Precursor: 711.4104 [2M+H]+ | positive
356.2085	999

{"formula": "C19H25N5O2", "fragments": "356.2085 C19H26N5O2+", "instrument": "Bruker timsTOF Pro 2", "collision_energy": "20 eV", "ccs": "261.0"}
